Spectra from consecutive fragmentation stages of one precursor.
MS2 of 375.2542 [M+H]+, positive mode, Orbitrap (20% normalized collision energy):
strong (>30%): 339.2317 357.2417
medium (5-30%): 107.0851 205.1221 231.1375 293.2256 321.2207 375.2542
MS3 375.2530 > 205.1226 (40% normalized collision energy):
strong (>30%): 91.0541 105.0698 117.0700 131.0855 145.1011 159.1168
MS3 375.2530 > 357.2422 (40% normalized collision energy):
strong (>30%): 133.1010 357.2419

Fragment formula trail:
C23H35O4+ -(C10H18O2)-> C13H17O2+
C23H35O4+ -(H2O)-> C23H33O3+
- Molecular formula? C23H34O4
- Any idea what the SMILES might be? CC12CCC(O)CC1CCC1C2CCC2(C)C(C3=CC(=O)OC3)CCC12O
- Putative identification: Uzarigenin
- Family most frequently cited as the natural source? Apocynaceae
